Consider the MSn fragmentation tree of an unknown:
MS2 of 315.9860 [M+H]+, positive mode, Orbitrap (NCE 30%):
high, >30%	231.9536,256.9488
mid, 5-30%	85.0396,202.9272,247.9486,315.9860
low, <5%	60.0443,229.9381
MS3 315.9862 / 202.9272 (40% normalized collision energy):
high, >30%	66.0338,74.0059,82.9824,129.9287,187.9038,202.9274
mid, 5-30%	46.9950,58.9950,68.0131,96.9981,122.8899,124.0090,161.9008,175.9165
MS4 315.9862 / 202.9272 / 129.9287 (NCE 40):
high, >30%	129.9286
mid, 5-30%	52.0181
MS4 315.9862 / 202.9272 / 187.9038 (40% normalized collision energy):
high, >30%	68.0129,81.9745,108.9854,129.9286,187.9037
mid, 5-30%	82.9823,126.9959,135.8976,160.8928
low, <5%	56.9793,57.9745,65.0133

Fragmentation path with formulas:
C9H11BrN5OS+, minus C4H7N3O gives C5H4BrN2S+, minus CH3 gives C4HBrN2S+
1. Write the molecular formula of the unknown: C9H10BrN5OS
2. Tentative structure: o1c(C)nnc1CNc1nc(SC)ncc1Br
